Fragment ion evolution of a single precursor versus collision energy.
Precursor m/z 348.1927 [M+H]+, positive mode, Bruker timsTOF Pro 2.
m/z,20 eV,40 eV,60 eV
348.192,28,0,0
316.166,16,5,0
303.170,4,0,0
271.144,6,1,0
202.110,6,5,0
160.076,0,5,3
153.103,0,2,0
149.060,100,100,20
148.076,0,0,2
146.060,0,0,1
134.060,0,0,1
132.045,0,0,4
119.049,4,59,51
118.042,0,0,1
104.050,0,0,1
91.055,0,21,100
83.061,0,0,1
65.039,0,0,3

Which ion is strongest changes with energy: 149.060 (C9H9O2+) at the low end, 91.055 (C7H7+) at the high end.
- Annotate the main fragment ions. 316.166 C17H22N3O3+, 149.060 C9H9O2+, 119.049 C8H7O+, 91.055 C7H7+
- Molecular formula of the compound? C18H25N3O4
- Write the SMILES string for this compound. COCc1ccccc1C(=O)N1CCN(C2(C(N)=O)CCOC2)CC1
- Proposed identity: 3-{4-[2-(methoxymethyl)benzoyl]piperazin-1-yl}oxolane-3-carboxamide
